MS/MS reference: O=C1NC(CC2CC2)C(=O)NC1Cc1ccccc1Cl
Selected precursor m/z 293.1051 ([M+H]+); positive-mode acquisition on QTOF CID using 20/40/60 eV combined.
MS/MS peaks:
- +++ [above 30% of base peak]: 125.0158 [C7H6Cl+] 154.0427 [C8H9ClN+] 209.0484 [C10H10ClN2O+] 293.1053 [C15H18ClN2O2+]
- ++ [5-30%]: 84.0805 [C5H10N+] 85.0402 [C3H5N2O+] 91.0551 [C7H7+] 113.0354 [C4H5N2O2+] 118.0659 [C8H8N+] 119.0739 [C8H9N+] 168.0898 [C8H12N2O2+] 220.0902 [C13H15ClN+] 237.0421 [C11H10ClN2O2+] 265.1103 [C14H18ClN2O+]
- + [below 5%]: 89.0395 [C7H5+] 112.0768 [C6H10NO+] 137.0175 [C8H6Cl+] 153.0335 248.0850 [C14H15ClNO+]
Ion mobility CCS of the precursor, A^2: 162.8
